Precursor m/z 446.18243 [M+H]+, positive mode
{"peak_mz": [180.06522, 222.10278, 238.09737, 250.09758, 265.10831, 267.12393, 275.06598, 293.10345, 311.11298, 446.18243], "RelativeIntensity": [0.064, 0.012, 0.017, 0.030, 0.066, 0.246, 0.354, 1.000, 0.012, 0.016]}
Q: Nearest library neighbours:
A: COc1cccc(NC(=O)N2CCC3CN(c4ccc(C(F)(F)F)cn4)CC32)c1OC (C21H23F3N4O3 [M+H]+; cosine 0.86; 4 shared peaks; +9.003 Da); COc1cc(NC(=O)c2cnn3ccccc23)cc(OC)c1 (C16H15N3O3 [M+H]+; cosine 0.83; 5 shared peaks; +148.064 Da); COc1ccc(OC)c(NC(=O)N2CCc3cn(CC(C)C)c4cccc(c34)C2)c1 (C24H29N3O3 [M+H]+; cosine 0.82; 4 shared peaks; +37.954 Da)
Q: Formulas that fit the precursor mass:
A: C14H27ClF3N9S (+0.2 ppm), C24H23N5O4 (+0.3 ppm), C19H32ClN5OS2 (+3.3 ppm); 90 CHNOPSFCl formulas within 5 ppm
Q: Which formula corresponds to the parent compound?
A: C24H23N5O4
Q: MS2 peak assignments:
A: 293.10345 C16H13N4O2+; 267.12393 C15H15N4O+; 265.10831 C15H13N4O+; 250.09758 C15H12N3O+; 180.06522 C9H10NO3+
Q: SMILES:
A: C1CN(C(=O)Nc2cc(OC)cc(OC)c2)Cc2nc3cc(-c4ccccc4)[nH]n3c(=O)c21
Q: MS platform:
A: Orbitrap ID-X
Q: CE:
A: 30% (normalized)
